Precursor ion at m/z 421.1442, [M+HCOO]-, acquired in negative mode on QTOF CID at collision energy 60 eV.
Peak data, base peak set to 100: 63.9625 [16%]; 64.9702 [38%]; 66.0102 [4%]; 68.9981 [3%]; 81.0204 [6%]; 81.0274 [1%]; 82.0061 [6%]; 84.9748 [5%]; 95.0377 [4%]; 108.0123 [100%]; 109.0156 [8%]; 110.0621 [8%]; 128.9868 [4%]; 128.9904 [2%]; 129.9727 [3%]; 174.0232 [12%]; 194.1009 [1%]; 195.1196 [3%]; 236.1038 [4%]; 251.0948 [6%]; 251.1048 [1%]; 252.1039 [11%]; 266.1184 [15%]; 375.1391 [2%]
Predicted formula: C19H24N2O4S. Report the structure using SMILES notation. CC(NC(=O)c1coc(S(=O)(=O)N(C)C)c1)c1ccc2c(c1)CCCC2.
